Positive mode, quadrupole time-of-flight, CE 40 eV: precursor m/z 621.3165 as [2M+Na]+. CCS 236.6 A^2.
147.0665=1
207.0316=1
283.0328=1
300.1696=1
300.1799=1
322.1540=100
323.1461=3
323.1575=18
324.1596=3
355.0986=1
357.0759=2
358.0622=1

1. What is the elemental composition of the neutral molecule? C17H21N3O2
